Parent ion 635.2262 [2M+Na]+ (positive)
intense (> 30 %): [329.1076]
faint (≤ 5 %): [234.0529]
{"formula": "C16H16F2N2O2", "precursor_ion": "C32H32F4N4NaO4+", "smiles": "Cc1[nH]c(=O)c(C(=O)N(C)CC(F)F)cc1-c1ccccc1", "instrument": "Bruker timsTOF Pro 2", "collision_energy": "20 eV", "ccs": "259.1"}
